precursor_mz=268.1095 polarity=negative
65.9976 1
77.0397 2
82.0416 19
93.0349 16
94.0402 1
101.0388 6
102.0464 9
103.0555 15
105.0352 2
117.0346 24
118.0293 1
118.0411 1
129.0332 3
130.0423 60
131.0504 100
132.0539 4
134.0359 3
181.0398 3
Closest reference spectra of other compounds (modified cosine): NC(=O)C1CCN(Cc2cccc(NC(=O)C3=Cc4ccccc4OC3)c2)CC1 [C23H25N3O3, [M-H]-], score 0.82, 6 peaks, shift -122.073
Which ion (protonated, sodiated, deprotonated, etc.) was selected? [M-H]-
Neutral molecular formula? C15H15N3O2
Q: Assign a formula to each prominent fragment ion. 131.0504 C9H7O-, 130.0423 C7H4N3-, 117.0346 C8H5O-, 103.0555 C8H7-, 102.0464 C8H6-, 101.0388 C8H5-, 93.0349 C6H5O-, 82.0416 C3H4N3-
Top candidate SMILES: CCn1nccc1NC(=O)C1=Cc2ccccc2OC1
Instrument: Bruker timsTOF Pro 2
Energy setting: 60 eV
Collision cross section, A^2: 164.2
